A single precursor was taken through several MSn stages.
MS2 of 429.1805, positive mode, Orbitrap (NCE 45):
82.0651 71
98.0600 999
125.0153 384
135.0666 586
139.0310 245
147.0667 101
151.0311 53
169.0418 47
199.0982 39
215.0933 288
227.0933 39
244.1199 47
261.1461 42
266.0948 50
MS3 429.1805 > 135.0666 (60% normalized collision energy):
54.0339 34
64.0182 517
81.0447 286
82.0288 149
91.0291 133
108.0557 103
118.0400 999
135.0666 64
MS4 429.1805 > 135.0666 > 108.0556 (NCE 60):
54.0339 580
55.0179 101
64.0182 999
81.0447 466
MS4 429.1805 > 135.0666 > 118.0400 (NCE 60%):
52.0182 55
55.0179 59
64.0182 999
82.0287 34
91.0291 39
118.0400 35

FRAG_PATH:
C21H26ClN6O2+ -(C15H19ClN2O2)-> C6H7N4+ -(CHN)-> C5H6N3+
C21H26ClN6O2+ -(C15H19ClN2O2)-> C6H7N4+ -(H3N)-> C6H4N3+
adduct	[M+H]+
formula	C21H25ClN6O2
smiles	NC1(C(=O)NC(CCO)c2ccc(Cl)cc2)CCN(c2ncnc3[nH]ccc23)CC1
name	capivasertib
